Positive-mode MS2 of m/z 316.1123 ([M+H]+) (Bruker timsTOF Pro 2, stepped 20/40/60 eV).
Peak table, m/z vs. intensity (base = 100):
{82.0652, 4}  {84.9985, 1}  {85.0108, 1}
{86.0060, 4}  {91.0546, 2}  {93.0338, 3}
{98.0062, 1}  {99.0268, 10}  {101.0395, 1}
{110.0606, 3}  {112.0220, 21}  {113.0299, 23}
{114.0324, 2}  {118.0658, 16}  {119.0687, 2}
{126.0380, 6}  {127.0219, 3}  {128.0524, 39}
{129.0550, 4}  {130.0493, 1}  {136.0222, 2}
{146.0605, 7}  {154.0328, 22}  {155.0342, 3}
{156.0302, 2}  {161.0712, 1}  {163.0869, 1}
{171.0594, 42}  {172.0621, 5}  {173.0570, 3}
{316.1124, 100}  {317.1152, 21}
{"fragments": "171.0594 C7H11N2OS+; 154.0328 C7H8NOS+; 146.0605 C9H8NO+; 128.0524 C6H10NS+; 126.0380 C6H8NS+; 118.0658 C8H8N+; 113.0299 C5H7NS+; 112.0220 C5H6NS+", "diagnostic_ions": "91.0546 = benzyl/tropylium", "formula": "C16H17N3O2S", "groups": "amide, lactam, benzene ring, thiazole", "smiles": "CC(C)c1ncsc1C(=O)NC1Cc2ccccc2NC1=O"}
